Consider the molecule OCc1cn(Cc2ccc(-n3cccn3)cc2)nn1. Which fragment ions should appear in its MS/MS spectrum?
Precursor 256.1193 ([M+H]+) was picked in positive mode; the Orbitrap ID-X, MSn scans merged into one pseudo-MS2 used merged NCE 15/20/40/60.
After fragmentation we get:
large	157.076
medium	51.023,52.018,77.039,89.039,90.046,95.049,103.054,128.062,130.065
small	106.065,145.065
